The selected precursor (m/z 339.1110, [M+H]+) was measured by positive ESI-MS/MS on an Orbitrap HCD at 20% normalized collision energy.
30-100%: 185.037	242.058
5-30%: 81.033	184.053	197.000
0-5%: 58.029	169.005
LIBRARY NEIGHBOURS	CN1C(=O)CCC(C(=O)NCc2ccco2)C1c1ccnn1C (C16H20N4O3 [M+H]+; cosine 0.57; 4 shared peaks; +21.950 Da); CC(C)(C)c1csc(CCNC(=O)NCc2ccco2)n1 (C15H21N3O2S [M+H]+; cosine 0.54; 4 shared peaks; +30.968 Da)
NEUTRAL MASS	338.1033
FORMULA	C16H19ClN2O4
SMILES	NC(=O)COc1c(Cl)cc(CNCc2ccco2)cc1OCC
